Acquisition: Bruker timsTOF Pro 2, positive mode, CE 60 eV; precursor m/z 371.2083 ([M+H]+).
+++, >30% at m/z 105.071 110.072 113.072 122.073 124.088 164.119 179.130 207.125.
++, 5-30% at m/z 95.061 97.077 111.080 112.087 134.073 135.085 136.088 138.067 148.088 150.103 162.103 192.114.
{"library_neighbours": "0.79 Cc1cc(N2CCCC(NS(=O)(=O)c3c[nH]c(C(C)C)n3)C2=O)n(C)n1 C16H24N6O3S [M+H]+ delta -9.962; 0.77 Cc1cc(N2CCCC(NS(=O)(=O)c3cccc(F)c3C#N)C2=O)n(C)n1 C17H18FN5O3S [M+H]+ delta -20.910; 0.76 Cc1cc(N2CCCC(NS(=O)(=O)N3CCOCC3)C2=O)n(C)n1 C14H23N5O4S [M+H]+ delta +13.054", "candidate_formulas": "C17H35FO3S2 (-0.4 ppm), C15H29F3N4OS (-1.1 ppm), C20H26N4O3 (+1.4 ppm); 57 CHNOPSFCl formulas within 10 ppm", "formula": "C20H26N4O3", "precursor_ion": "C20H27N4O3+", "fragments": "207.125 C10H15N4O+, 179.130 C9H15N4+, 164.119 C9H14N3+, 124.088 C6H10N3+, 122.073 C6H8N3+, 113.072 C5H9N2O+, 110.072 C5H8N3+, 105.071 C8H9+", "rdbe": "10", "smiles": "Cc1cc(N2CCCC(NC(=O)COc3ccc(C)c(C)c3)C2=O)n(C)n1", "name": "N-[1-(1,3-dimethyl-1H-pyrazol-5-yl)-2-oxopiperidin-3-yl]-2-(3,4-dimethylphenoxy)acetamide"}
